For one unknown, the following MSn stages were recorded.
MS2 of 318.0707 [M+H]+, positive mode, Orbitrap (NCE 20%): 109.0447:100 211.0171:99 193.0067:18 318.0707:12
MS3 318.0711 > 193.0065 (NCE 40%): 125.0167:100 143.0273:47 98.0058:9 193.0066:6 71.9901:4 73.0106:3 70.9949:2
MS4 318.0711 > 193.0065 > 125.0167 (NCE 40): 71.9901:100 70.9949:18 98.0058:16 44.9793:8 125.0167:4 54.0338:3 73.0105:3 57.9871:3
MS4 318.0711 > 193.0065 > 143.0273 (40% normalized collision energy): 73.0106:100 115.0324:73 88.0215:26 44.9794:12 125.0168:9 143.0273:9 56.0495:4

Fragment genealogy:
C15H13FN3O2S+ -(C7H8FN)-> C8H5N2O2S+ -(C3O2)-> C5H5N2S+
{"formula": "C15H12FN3O2S", "smiles": "Cc1cn2c(=O)c(C(=O)NCc3ccc(F)cc3)cnc2s1"}
